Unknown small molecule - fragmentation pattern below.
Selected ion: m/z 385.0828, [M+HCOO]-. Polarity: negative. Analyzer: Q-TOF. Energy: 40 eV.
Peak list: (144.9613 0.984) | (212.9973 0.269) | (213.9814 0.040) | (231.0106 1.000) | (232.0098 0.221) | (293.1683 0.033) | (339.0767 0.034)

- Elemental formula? C15H18Cl2N4O
- What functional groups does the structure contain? urea, benzene ring, pyrazole, aryl chloride
- In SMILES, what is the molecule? CC(NC(=O)NCCc1ccnn1C)c1ccc(Cl)c(Cl)c1
- Name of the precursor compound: 1-[1-(3,4-dichlorophenyl)ethyl]-3-[2-(1-methyl-1H-pyrazol-5-yl)ethyl]urea
